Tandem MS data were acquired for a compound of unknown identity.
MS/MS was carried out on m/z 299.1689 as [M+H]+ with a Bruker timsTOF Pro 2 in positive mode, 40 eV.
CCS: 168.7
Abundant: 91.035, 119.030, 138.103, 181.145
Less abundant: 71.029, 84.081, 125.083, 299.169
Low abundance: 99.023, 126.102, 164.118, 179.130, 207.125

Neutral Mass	298.1605
Fragments	181.145 C9H17N4+; 138.103 C7H12N3+; 119.030 C5H5F2O+
Formula	C14H20F2N4O
Smiles	CC(C)(C)c1nnc2n1CCN(C(=O)C1CC1C(F)F)C2
Name	3-tert-butyl-7-[(1S,2S)-2-(difluoromethyl)cyclopropanecarbonyl]-5H,6H,7H,8H-[1,2,4]triazolo[4,3-a]pyrazine
